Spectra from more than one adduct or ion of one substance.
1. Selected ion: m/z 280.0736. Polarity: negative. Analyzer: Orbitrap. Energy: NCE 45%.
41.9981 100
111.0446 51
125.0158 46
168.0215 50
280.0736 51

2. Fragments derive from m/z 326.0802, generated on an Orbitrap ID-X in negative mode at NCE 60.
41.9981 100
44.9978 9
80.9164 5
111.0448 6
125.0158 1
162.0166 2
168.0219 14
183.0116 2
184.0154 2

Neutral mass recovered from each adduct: 281.0809 from 280.0736 as [M-H]-; 281.0820 from 326.0802 as [M+HCOO]-.
{"formula": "C14H16ClNO3", "fragments": "from the [M+HCOO]- precursor, 168.0219 C8H7ClNO-, 111.0448 C6H7O2-, 44.9978 CHO2-, 41.9981 CNO-", "smiles": "Cc1ccc(C(=O)NC2CCC(C(=O)O)C2)cc1Cl"}
